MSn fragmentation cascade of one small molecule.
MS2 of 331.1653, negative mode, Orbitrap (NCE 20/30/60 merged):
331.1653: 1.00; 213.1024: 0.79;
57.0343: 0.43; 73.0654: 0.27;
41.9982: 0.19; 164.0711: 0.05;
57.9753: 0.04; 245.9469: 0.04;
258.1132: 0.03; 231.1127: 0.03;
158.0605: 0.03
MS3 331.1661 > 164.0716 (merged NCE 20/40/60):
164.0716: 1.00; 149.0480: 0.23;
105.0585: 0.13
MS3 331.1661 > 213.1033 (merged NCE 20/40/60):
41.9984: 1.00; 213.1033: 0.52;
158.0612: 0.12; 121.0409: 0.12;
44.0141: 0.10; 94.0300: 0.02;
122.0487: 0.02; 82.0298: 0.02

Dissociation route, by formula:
C18H23N2O4- -(C9H13NO2)-> C9H10NO2-
C18H23N2O4- -(C5H10O3)-> C13H13N2O-
Adduct: [M-H]-
Formula: C18H24N2O4
Smiles: CC(C)(C)OC(=O)N1CC2CC1C(C(=O)O)N2Cc1ccccc1
